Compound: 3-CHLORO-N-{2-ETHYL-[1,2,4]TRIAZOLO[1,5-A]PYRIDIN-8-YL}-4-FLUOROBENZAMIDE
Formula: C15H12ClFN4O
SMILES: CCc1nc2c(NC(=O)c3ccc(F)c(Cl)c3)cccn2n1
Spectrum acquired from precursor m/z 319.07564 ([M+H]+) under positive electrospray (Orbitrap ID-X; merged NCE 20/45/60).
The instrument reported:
118.03980; 9 C6H4N3+ / 156.98500; 62 C7H3ClFO+ / 156.99640; 10 / 238.06502; 8 / 246.02288; 29 / 273.03405; 8 C13H7ClFN4+ / 301.06546; 84 C15H11ClFN4+ / 319.07566; 100 C15H13ClFN4O+
